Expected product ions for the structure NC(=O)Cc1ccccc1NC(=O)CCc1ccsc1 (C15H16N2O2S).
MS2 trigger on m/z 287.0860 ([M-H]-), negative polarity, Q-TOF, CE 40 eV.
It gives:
# ABUNDANT (above 30% of base peak)
96.004 [C5H4S-] 106.066 [C7H8N-] 111.027 [C6H7S-]
# LESS ABUNDANT (5-30%)
109.012 [C6H5S-] 132.046 [C8H6NO-] 146.060 [C9H8NO-] 226.070 [C14H12NS-] 244.081 [C14H14NOS-]
# LOW ABUNDANCE (below 5%)
129.058 [C9H7N-] 129.061 137.006 [C7H5OS-]
Collision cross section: 169.3
